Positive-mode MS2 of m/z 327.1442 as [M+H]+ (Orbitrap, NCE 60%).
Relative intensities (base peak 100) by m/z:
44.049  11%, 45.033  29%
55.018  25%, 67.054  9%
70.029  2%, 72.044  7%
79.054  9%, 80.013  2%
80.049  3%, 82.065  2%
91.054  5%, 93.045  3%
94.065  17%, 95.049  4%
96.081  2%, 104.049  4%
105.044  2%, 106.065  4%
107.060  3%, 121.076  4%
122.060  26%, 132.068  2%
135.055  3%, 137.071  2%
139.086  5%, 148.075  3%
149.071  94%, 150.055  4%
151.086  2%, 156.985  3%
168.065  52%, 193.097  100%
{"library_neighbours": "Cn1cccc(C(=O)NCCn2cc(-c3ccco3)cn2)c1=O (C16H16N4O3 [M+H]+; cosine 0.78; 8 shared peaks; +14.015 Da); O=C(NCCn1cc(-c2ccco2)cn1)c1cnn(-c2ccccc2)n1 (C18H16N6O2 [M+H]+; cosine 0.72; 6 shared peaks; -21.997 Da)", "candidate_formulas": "C12H19ClN8O (-0.3 ppm), C14H22ClF3N2O (-1.1 ppm), C12H27ClN4S2 (+1.1 ppm), C17H18N4O3 (-3.0 ppm), C9H20ClFN8O2 (-3.8 ppm); 23 CHNOPSFCl formulas within 5 ppm", "formula": "C17H18N4O3", "fragments": "193.097 C10H13N2O2+; 149.071 C8H9N2O+; 139.086 C7H11N2O+; 122.060 C7H8NO+; 94.065 C6H8N+; 72.044 C3H6NO+; 55.018 C3H3O+; 44.049 C2H6N+", "rdbe": "11", "smiles": "O=C(NCCn1cc(-c2ccoc2)cn1)c1noc2c1CCCC2"}
